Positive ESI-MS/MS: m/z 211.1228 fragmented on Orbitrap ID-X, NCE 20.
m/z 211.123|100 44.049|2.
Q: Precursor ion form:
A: [M+H]+
Q: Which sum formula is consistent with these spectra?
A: C14H14N2
Q: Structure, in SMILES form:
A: c1ccc2c(CC3=NCCN3)cccc2c1
Q: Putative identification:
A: naphazoline
